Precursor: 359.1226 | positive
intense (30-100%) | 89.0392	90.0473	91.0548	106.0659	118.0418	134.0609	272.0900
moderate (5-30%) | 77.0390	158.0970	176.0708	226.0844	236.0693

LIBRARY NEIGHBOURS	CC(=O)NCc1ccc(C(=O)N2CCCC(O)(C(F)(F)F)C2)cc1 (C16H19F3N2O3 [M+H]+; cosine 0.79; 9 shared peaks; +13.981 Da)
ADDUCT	[M+H]+
FORMULA	C16H17F3N2O4
DIAGNOSTIC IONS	91.0548 = benzyl/tropylium, 77.0390 = phenyl
SMILES	O=C(c1ccc(CNC(C)=O)cc1)N1CC(C(=O)O)C(C(F)(F)F)C1
INSTRUMENT	Bruker timsTOF Pro 2
COLLISION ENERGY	60 eV
CCS	180.8
